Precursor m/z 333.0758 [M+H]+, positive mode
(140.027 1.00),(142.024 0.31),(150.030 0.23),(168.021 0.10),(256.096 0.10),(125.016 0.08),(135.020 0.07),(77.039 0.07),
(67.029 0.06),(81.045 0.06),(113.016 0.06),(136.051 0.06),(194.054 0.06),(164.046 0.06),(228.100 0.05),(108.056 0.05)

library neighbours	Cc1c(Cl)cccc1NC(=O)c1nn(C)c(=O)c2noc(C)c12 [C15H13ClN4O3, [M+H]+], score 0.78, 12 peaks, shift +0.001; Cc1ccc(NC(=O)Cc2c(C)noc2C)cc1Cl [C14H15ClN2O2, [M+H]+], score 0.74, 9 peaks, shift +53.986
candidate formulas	C15H13ClN4O3 (+2.7 ppm), C8H15F2N4O6P (-3.6 ppm), C8H15F3N6OS2 (-4.7 ppm), C11H11F3N6OS (+5.4 ppm), C11H19F2O5PS (+7.9 ppm); 98 CHNOPSFCl formulas within 10 ppm
formula	C15H13ClN4O3
fragments	168.021 C8H7ClNO+, 150.030 C6H4N3O2+, 140.027 C7H7ClN+, 125.016 C7H6Cl+, 77.039 C6H5+
diagnostic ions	125.016 = chlorobenzyl; 77.039 = phenyl
smiles	Cc1cc(Cl)ccc1NC(=O)c1nn(C)c(=O)c2noc(C)c12
instrument	Bruker timsTOF Pro 2
collision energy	40 eV
ccs	179.6
